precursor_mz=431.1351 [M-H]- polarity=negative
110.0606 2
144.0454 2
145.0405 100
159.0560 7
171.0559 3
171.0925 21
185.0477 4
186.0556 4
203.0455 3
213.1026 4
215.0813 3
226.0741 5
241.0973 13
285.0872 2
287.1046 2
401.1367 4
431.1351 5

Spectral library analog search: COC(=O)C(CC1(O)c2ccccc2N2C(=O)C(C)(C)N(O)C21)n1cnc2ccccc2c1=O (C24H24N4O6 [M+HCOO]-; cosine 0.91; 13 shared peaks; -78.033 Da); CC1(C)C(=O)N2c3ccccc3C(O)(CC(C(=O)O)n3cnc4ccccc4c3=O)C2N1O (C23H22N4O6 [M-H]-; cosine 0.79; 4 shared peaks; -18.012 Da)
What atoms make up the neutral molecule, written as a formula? C23H20N4O5
Which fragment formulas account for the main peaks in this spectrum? 401.1367 C23H19N3O4-, 241.0973 C14H13N2O2-, 213.1026 C13H13N2O-, 186.0556 C11H8NO2-, 171.0925 C11H11N2-, 159.0560 C9H7N2O-, 145.0405 C8H5N2O-
Compound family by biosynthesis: Alkaloids / Anthranilic acid alkaloids
Proposed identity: Tryptoquivaline G
Structure, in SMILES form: CC1(C)C(=O)N2c3ccccc3C3(CC(n4cnc5ccccc5c4=O)C(=O)O3)C2N1O
Has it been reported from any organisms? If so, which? Aspergillus fumigatus
Instrument: Orbitrap ID-X
Energy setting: 20% (normalized)
